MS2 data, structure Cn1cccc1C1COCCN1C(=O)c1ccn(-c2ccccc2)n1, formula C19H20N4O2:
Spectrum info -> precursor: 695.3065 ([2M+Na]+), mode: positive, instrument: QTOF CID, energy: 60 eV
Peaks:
mz_values = { 359.1479, 236.0809, 214.0980 };
intensity_values = { 1.00, 0.07, 0.04 };
label = ["C19H20N4NaO2+", "C14H10N3O+", "C12H12N3O+"]
CCS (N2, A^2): 261.3
